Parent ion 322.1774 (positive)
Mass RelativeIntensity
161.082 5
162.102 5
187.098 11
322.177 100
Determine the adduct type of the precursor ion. [M+H]+. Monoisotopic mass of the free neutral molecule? 321.1702. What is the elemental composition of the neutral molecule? C17H19N7. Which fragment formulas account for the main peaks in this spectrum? 187.098 C10H11N4+, 162.102 C9H12N3+, 161.082 C8H9N4+. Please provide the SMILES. c1nc2c(c(N3CCN(c4ncnc5[nH]ccc45)CC3)n1)CCC2. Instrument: Orbitrap ID-X. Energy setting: 20% (normalized).
